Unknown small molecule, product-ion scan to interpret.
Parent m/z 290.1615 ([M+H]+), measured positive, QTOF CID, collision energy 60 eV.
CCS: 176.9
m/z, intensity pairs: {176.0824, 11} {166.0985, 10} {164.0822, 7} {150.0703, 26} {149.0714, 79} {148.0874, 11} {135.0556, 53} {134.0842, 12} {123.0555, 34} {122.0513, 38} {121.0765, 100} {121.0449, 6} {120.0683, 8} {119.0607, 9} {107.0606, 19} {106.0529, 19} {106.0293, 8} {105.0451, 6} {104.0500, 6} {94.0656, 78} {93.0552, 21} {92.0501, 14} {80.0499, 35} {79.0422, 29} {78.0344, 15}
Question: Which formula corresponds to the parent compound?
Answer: C14H19N5O2
Question: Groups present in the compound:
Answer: amide, aniline nitrogen, pyridine
Question: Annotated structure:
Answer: Cc1nc(C(C)(C)NC(=O)c2ccc(N(C)C)nc2)no1
